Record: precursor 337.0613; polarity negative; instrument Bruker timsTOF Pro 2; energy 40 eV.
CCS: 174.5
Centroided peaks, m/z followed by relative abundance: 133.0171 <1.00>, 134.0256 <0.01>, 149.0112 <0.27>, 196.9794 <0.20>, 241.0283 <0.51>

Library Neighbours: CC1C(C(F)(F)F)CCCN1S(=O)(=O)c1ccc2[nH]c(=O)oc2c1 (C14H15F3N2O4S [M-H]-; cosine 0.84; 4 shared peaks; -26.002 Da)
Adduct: [M-H]-
Neutral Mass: 338.0685
Candidate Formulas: C13H14N4O5S (+0.3 ppm), C8H17F2N2O8P (-1.4 ppm), C9H17ClF2N2O7 (-1.9 ppm), C18H17ClF2S (-6.4 ppm); 111 CHNOPSFCl formulas within 10 ppm
Formula: C13H14N4O5S
Fragments: 241.0283 C9H9N2O4S-
Smiles: Cc1noc(Cn2c(=O)oc3cc(S(=O)(=O)N(C)C)ccc32)n1
